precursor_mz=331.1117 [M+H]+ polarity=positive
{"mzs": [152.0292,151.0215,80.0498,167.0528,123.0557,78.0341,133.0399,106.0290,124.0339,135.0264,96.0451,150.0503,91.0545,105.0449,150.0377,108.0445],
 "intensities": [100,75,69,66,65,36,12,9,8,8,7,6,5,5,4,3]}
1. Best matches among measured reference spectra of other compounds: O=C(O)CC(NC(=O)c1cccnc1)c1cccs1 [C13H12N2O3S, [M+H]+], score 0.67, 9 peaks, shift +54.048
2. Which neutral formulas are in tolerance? C17H18N2O3S (+1.8 ppm), C14H16F6O2 (-3.1 ppm), C12H18F4N2O2S (+5.8 ppm), C10H18F3N4O3P (-7.4 ppm); 74 CHNOPSFCl formulas within 10 ppm
3. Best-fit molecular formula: C17H18N2O3S
4. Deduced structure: c1ncccc1C(=O)NC(CC(=O)OC)c1ccc(SC)cc1
5. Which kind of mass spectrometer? Bruker timsTOF Pro 2
6. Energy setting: 60 eV
7. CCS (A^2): 189.7
